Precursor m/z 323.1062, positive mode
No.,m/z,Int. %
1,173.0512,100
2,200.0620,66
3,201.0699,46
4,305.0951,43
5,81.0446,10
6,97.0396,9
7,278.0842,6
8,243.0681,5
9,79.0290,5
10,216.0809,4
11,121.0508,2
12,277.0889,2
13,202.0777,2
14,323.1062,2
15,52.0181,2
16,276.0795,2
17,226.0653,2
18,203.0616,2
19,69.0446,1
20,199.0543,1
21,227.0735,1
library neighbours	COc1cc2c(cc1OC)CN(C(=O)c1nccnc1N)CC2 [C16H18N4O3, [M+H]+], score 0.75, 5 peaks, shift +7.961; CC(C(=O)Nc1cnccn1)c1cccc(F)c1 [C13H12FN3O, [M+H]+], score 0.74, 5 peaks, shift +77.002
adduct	[M+H]+
candidate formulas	C9H17F3N2O7 (+0.4 ppm), C8H15F5N6S (-3.1 ppm), C10H19ClN6O2S (+3.3 ppm), C16H11FN6O (+3.4 ppm), C13H23O5PS (-4.5 ppm); 38 CHNOPSFCl formulas within 5 ppm
formula	C16H11FN6O
fragments	305.0951 C16H10FN6+, 200.0620 C11H7FN3+, 81.0446 C4H5N2+
rdbe	14
groups	amide, benzene ring, aryl fluoride
smiles	N(NC(=O)c1cnccn1)c1nc2cc(F)ccc2n2cccc12
instrument	Orbitrap ID-X
collision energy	NCE 45%
